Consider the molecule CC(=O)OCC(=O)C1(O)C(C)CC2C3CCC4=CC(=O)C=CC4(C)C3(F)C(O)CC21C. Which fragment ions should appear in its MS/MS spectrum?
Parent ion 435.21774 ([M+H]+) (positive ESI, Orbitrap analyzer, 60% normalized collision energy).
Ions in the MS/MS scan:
Strong [>30%]: 171.08073,159.08063,147.08052,121.06471,119.08549,107.08534,43.01780 | Medium [5-30%]: 185.09641
